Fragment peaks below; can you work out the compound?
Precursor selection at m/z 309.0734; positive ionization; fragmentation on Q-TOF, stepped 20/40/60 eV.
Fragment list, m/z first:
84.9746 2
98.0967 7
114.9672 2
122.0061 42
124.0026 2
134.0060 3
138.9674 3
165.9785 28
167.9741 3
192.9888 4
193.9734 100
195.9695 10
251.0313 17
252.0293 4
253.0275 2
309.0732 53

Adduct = [M+H]+
Neutral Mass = 308.0653
Precursor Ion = C14H17N2O2S2+
Formula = C14H16N2O2S2
Smiles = CC1CN(C(=O)c2csc(-c3ccsc3)n2)C(C)CO1
